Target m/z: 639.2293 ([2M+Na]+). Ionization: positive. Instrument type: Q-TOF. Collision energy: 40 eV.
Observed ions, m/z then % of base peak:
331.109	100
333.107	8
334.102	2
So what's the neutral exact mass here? 308.1195. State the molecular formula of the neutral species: C15H20N2O3S.
